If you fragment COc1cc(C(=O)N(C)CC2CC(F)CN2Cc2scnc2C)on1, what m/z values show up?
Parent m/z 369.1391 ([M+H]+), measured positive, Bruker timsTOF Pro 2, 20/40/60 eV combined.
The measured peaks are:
| m/z | rel. int. | ion |
|---|---|---|
| 85.012 | 10 |  |
| 112.023 | 100 |  |
| 227.083 | 5 | C10H12FN2O3+ |
| 256.110 | 2 | C11H15FN3O3+ |
| 258.126 | 18 | C11H17FN3O3+ |
| 270.125 | 5 | C12H17FN3O3+ |
| 369.140 | 33 | C16H22FN4O3S+ |
